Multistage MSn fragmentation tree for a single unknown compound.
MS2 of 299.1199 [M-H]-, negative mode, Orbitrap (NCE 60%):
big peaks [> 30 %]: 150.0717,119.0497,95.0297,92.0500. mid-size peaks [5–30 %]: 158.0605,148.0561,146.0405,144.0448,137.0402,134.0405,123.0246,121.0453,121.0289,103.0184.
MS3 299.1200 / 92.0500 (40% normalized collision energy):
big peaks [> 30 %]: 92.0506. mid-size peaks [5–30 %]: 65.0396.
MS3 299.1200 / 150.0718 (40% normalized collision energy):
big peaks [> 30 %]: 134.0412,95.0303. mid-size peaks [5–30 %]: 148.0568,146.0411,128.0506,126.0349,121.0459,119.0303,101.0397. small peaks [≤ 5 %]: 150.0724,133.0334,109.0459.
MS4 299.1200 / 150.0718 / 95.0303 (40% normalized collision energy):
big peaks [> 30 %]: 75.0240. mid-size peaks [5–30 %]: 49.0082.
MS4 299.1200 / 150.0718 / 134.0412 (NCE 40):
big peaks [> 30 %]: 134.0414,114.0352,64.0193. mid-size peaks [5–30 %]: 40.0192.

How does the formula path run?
C17H16FN2O2-, minus C11H10FNO2 gives C6H6N-
C17H16FN2O2-, minus C8H7NO2 gives C9H9FN-, minus C3H5N gives C6H4F-
C17H16FN2O2-, minus C8H7NO2 gives C9H9FN-, minus CH4 gives C8H5FN-
- Molecular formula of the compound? C17H17FN2O2
- What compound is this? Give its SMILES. O=C(Nc1ccccc1)N1CCOC(c2ccc(F)cc2)C1
